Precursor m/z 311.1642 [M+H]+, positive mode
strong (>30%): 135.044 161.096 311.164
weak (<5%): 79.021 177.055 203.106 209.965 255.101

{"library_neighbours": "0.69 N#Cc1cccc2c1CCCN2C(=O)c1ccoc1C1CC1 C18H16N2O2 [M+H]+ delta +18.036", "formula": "C20H22O3", "precursor_ion": "C20H23O3+", "fragments": "177.055 C10H9O3+, 161.096 C11H13O+, 135.044 C8H7O2+", "diagnostic_ions": "135.044 = methylenedioxybenzyl or methoxybenzoyl", "rdbe": "10", "class": "Linear 1,3-diarylpropanoids / Chalcones and dihydrochalcones", "groups": "ketone, methoxy, benzene ring", "smiles": "c1(C(=O)CC(=O)c2ccc(OC)cc2)ccc(C(C)(C)C)cc1", "name": "Avobenzone", "instrument": "Orbitrap ID-X", "collision_energy": "20% (normalized)"}
